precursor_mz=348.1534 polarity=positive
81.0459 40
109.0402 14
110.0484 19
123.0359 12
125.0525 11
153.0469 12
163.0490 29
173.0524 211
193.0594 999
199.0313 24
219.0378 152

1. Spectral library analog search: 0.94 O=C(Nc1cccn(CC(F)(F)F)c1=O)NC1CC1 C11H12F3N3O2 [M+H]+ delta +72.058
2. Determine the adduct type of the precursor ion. [M+H]+
3. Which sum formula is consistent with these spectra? C15H20F3N3O3
4. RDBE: 6
5. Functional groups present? urea, pyridine, trifluoromethyl
6. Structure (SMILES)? c1(NC(=O)NC(C)C2CCOCC2)cccn(CC(F)(F)F)c1=O
7. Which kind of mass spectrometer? Bruker timsTOF Pro 2
8. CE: stepped 20/40/60 eV
9. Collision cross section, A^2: 177.9
